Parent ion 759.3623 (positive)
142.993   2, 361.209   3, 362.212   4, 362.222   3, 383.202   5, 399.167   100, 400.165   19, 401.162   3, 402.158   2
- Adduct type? [2M+Na]+
- Which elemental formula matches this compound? C20H24N4O3
- Which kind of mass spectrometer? Bruker timsTOF Pro 2
- Energy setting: 20 eV
